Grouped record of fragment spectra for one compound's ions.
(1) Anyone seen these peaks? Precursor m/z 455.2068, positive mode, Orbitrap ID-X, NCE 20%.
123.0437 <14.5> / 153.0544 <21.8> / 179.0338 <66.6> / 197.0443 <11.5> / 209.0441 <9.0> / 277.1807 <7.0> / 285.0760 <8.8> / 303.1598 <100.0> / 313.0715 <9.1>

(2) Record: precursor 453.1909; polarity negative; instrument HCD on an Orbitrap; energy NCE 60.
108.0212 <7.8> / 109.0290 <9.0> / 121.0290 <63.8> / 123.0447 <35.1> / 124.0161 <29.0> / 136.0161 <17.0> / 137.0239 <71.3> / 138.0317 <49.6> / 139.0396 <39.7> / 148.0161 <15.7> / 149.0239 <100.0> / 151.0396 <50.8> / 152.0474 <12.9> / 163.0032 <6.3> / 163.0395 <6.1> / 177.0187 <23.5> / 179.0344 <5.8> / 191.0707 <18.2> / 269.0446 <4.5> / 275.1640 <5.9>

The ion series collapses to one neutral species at 454.1995 from 455.2068 as [M+H]+; 454.1982 from 453.1909 as [M-H]-.
- Which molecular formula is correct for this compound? C26H30O7
- Which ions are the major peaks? from the [M+H]+ precursor, 303.1598 C18H23O4+, 197.0443 C9H9O5+, 179.0338 C9H7O4+, 153.0544 C8H9O3+, 123.0437 C7H7O2+
- What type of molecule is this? Phenylpropanoids and polyketides > Flavonoids > Flavans
- Identify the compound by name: Kushenol I
- Putative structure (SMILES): C=C(C)C(CC=C(C)C)Cc1c(O)cc(OC)c2c1OC(c1ccc(O)cc1O)C(O)C2=O
- Most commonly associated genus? Sophora
